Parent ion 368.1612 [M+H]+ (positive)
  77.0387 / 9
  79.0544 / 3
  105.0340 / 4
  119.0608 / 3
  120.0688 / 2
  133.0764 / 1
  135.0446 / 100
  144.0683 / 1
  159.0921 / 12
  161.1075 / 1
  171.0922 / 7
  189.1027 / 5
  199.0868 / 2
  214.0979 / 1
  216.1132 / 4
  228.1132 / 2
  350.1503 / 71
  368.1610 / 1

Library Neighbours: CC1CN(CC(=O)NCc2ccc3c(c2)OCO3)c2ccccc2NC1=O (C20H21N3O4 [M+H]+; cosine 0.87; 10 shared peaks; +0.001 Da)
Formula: C20H21N3O4
Groups: amide; lactam; aniline nitrogen; benzene ring
Smiles: O=C(CNc1ccccc1N1CCCC1=O)NCc1ccc2c(c1)OCO2
Instrument: Bruker timsTOF Pro 2
Collision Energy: 20/40/60 eV combined
Ccs: 190.8
